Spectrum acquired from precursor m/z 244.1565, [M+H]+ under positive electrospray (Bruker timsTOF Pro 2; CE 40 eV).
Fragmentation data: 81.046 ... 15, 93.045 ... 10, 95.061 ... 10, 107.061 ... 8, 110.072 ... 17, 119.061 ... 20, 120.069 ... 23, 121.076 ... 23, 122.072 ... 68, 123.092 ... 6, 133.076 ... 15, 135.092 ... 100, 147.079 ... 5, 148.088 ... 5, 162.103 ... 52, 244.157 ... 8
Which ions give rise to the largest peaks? 162.103 C9H12N3+; 135.092 C8H11N2+; 122.072 C6H8N3+; 121.076 C7H9N2+; 120.069 C7H8N2+. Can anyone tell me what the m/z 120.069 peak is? C7H8N2+. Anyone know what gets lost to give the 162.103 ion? C4H6N2. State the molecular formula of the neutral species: C13H17N5. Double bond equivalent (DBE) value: 8. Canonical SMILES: Cc1cc(NCC2CCc3nccn3C2)ncn1.
